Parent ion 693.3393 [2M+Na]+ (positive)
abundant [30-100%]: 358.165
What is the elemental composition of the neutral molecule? C19H21N5O. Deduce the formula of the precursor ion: C38H42N10NaO2+. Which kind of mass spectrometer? Bruker timsTOF Pro 2. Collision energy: 60 eV. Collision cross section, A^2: 268.2.
